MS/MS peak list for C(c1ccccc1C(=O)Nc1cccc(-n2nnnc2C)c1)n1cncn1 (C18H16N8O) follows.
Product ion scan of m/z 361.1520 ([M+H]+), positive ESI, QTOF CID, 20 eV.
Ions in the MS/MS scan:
+++ (over 30%): 264.114,186.067 [C10H8N3O+]. ++ (5 to 30%): 318.135. + (up to 5%): 361.154 [C18H17N8O+],292.121 [C16H14N5O+],223.087,209.084,207.092.
CCS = 180.8
